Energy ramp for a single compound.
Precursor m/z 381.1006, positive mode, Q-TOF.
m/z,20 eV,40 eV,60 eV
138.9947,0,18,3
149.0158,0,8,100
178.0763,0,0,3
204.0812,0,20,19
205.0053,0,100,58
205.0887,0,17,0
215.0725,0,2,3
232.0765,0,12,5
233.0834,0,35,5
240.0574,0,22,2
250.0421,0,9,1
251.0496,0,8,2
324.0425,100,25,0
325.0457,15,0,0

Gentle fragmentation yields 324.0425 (C18H11ClNO3+) as the main ion, while stronger fragmentation makes 149.0158 (C9H6Cl+) the main ion.
Adduct: [M+H]+
Formula: C21H17ClN2O3
Smiles: c1ccc(NC(=O)c2ccc(-c3ccccc3Cl)o2)cc1C(=O)NC1CC1
